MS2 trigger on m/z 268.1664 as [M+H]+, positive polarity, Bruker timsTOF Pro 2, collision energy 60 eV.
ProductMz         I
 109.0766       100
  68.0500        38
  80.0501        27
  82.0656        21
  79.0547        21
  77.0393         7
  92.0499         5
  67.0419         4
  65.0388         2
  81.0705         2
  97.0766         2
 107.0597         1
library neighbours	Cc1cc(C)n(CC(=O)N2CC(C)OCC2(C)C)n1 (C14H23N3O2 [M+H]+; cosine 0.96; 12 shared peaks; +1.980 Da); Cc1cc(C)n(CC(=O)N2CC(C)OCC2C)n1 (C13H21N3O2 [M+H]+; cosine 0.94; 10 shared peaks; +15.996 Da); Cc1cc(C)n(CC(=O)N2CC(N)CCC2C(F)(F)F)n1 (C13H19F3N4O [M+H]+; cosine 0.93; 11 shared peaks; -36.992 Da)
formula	C13H21N3O3
fragments	109.0766 C6H9N2+, 92.0499 C6H6N+, 82.0656 C5H8N+, 80.0501 C5H6N+, 68.0500 C4H6N+
smiles	Cc1cc(C)n(CC(=O)N(CC(=O)O)CC(C)C)n1
